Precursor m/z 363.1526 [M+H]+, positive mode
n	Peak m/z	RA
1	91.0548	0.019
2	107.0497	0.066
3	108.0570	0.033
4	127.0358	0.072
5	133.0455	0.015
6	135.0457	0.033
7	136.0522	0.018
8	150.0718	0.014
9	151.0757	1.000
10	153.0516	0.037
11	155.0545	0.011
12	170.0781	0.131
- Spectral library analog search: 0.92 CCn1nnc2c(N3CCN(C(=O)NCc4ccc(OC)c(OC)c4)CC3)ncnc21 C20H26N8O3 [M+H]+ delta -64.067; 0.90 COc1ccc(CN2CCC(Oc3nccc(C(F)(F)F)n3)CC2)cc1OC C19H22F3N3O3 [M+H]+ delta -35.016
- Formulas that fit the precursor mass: C19H20F2N2O3 (+3.1 ppm), C17H22F4N2S (+3.7 ppm), C14H29ClFO5P (+7.8 ppm), C10H28ClN6O2PS (+9.0 ppm); 92 CHNOPSFCl formulas within 10 ppm
- Suggest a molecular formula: C19H20F2N2O3
- Major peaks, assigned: 170.0781 C9H10F2N+, 153.0516 C9H7F2+, 151.0757 C9H11O2+, 127.0358 C7H5F2+, 108.0570 C7H8O+, 107.0497 C7H7O+
- Structure, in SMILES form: COc1ccc(CNC(=O)NC2CC2c2c(F)cccc2F)cc1OC
- Which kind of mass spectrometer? Bruker timsTOF Pro 2
- CE: 40 eV
- Collision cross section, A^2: 186.0
